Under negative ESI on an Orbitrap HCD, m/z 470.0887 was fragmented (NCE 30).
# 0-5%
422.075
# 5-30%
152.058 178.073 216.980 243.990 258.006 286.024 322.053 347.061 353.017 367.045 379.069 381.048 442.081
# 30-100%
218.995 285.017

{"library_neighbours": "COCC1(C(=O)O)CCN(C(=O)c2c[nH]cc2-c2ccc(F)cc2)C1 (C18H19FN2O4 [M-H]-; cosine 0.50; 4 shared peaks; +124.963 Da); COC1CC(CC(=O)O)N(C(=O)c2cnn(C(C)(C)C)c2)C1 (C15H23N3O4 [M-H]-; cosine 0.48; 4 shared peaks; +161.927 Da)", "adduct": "[M-H]-", "candidate_formulas": "C17H19F2N7O3S2 (+0.2 ppm), C24H17ClF3N3O2 (-0.3 ppm), C14H32Cl2N3O4PS2 (+2.3 ppm), C25H12F3N5O2 (+3.5 ppm), C16H24Cl2F5N3OS (+4.8 ppm); 183 CHNOPSFCl formulas within 5 ppm", "formula": "C17H19F2N7O3S2", "fragments": "258.006 C10H9FNO2S2-; 152.058 C5H6N5O-", "smiles": "C(F)Cn1nnc(CCNC(=O)Nc2nc(C)c(-c3ccc(S(C)(=O)=O)c(F)c3)s2)n1", "name": "NVP-QAV-572"}
